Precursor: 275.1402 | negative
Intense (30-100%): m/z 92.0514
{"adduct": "[M-H]-", "neutral_mass": "276.1474", "formula": "C15H20N2O3", "groups": "carboxylic acid, amide, pyridine, piperidine", "name": "3-[1-(5-methylpyridine-3-carbonyl)piperidin-3-yl]propanoic acid", "smiles": "Cc1cncc(C(=O)N2CCCC(CCC(=O)O)C2)c1", "instrument": "Bruker timsTOF Pro 2", "collision_energy": "60 eV", "ccs": "166.5"}
